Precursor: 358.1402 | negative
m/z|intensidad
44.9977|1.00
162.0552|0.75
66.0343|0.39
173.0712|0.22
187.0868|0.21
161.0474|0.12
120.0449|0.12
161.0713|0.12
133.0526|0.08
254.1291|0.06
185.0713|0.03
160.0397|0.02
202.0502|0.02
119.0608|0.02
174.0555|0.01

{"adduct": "[M+HCOO]-", "formula": "C17H19N3O3", "precursor_ion": "C18H20N3O5-", "fragments": "173.0712 C10H9N2O-; 162.0552 C9H8NO2-; 66.0343 C4H4N-", "smiles": "O=C(COc1ccc2c(c1)NC(=O)CC2)NCCn1cccc1", "instrument": "Orbitrap ID-X", "collision_energy": "NCE 60"}
